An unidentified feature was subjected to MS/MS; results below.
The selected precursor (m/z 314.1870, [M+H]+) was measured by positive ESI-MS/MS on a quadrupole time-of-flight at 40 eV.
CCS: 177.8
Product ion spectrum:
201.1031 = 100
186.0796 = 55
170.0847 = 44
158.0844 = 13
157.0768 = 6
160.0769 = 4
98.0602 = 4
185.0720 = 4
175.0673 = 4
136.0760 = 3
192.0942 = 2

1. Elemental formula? C18H23N3O2
2. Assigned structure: c1cc(OC)ccc1C(NC(=O)C(C)C1CC1)c1nccn1C
